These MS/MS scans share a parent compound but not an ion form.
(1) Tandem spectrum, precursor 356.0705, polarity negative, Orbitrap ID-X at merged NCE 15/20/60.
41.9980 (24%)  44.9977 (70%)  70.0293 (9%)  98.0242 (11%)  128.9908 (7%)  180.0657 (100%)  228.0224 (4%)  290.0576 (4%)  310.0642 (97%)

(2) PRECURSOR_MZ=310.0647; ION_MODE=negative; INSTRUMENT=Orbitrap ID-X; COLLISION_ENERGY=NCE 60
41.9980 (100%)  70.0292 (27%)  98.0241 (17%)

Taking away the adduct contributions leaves 311.0723 from 356.0705 as [M+HCOO]-, 311.0720 from 310.0647 as [M-H]-.
1. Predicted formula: C15H15ClFNO3
2. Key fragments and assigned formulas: from the [M-H]- precursor, 98.0241 C4H4NO2-, 70.0292 C3H4NO-, 41.9980 CNO-
3. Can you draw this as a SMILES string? CC(O)(CNC(=O)c1c(F)cccc1Cl)Cc1ccco1
